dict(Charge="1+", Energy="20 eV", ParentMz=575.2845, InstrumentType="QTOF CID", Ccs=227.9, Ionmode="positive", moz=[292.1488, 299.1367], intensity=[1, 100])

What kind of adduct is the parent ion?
[2M+Na]+
Neutral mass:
276.1474
Determine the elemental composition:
C15H20N2O3
